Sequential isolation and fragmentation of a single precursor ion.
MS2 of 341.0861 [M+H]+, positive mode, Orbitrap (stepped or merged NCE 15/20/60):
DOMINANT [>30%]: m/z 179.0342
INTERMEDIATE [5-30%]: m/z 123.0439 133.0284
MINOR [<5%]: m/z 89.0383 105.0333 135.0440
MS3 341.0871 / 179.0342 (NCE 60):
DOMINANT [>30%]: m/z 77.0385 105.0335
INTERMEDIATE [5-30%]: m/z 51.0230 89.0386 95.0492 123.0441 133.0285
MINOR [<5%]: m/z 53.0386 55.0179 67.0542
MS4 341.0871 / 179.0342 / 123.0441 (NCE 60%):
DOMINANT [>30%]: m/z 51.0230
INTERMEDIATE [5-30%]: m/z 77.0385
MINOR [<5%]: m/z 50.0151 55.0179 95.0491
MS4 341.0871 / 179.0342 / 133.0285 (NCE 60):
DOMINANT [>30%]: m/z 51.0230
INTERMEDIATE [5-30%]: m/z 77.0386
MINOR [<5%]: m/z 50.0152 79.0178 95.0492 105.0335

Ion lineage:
C15H17O9+, minus C6H10O5 gives C9H7O4+, minus C2O2 gives C7H7O2+
C15H17O9+, minus C6H10O5 gives C9H7O4+, minus CH2O2 gives C8H5O2+
Write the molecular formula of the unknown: C15H16O9
To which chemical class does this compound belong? Coumarins and derivatives / Coumarin glycosides
Annotation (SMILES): O=c1ccc2ccc(O)c(OC3OC(CO)C(O)C(O)C3O)c2o1
Compound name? Daphnetin-8-glucoside
Genus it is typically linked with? Daphne
